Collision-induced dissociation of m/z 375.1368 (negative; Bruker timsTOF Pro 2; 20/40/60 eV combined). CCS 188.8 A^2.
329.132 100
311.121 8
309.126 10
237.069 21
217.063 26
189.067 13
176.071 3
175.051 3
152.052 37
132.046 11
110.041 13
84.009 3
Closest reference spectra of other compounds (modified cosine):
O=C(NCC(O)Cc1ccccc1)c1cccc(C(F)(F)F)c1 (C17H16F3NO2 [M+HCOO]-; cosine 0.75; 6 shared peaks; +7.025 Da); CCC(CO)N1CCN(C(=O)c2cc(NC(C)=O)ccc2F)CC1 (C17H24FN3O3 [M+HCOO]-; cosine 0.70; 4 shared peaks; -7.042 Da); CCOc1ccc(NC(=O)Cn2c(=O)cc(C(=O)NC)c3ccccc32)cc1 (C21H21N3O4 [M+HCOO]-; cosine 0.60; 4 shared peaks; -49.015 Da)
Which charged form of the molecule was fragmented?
[M+HCOO]-
Computed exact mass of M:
330.1380
Formulas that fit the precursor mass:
C19H23O3P (+0.4 ppm), C18H19FN2O3 (+1.9 ppm), C10H23FN4O5S (+3.9 ppm), C16H16F2N6 (-5.6 ppm), C13H25F2O5P (-6.6 ppm); 59 CHNOPSFCl formulas within 10 ppm
Neutral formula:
C18H19FN2O3
PRECURSOR_FORMULA:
C19H20FN2O5-
What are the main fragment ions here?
329.132 C18H18FN2O3-; 237.069 C11H10FN2O3-; 189.067 C10H9N2O2-; 152.052 C8H7FNO-; 110.041 C6H5FN-
Compound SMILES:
CC(=O)Nc1ccc(F)c(C(=O)NCC(O)Cc2ccccc2)c1
